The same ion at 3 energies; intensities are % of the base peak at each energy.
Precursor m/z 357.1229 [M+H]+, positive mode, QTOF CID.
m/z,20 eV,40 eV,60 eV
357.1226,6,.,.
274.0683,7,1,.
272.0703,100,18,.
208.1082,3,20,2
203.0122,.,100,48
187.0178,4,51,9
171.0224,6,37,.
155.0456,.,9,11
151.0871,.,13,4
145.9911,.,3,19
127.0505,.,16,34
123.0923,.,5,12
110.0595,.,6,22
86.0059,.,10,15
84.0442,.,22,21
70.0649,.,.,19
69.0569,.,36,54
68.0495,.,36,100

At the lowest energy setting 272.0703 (C10H14N3O4S+) is the base peak; at the highest, 68.0495 (C4H6N+) is.
- Assign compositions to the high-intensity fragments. 272.0703 C10H14N3O4S+, 203.0122 C6H7N2O4S+, 171.0224 C6H7N2O2S+, 151.0871 C8H11N2O+, 127.0505 C5H7N2O2+, 123.0923 C7H11N2+, 110.0595 C6H8NO+, 86.0059 C3H4NS+
- What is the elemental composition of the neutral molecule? C14H20N4O5S
- SMILES: Cn1cc(S(=O)(=O)N2CCCC2C(=O)NC2CC2)c(=O)n(C)c1=O
- Identity: N-cyclopropyl-1-[(1,3-dimethyl-2,4-dioxo-1,2,3,4-tetrahydropyrimidin-5-yl)sulfonyl]pyrrolidine-2-carboxamide
